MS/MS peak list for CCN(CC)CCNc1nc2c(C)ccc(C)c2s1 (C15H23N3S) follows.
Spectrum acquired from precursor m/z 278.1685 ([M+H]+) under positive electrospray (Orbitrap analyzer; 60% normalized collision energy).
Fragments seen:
strong (>30%): 44.0494 [C2H6N+] 72.0805 [C4H10N+] 100.1119 [C6H14N+] 205.0795 [C11H13N2S+]
medium (5-30%): 137.0419 163.0449 [C9H9NS+] 164.0528 [C9H10NS+] 178.0686
weak (<5%): 44.9793 120.0806 152.0527 177.0480 [C9H9N2S+] 189.0481 [C10H9N2S+]
